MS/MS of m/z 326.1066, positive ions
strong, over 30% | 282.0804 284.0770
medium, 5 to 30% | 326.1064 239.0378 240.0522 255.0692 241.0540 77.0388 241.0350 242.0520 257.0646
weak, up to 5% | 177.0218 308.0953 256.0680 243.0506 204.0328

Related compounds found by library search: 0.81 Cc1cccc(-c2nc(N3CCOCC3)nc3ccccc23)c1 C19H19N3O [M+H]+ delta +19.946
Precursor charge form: [M+H]+
Formulas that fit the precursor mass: C11H18F2N3O4P (-3.0 ppm), C18H16ClN3O (+3.5 ppm), C11H19NO10 (-4.8 ppm), C12H23NO5S2 (-7.5 ppm), C8H11F4N9O (-9.1 ppm); 55 CHNOPSFCl formulas within 10 ppm
Which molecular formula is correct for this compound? C18H16ClN3O
Best-matching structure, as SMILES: Clc1ccc2nc(N3CCOCC3)nc(-c3ccccc3)c2c1
Identified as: 6-chloro-2-(morpholin-4-yl)-4-phenylquinazoline
Instrument: Bruker timsTOF Pro 2
Which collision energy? 40 eV
Collision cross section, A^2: 179.0
